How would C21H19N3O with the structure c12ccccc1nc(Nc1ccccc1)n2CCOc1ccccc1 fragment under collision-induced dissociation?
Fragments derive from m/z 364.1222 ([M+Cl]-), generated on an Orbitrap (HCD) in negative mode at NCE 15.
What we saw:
93.0339[100], 234.1026[33], 328.1445[83], 364.1207[3]
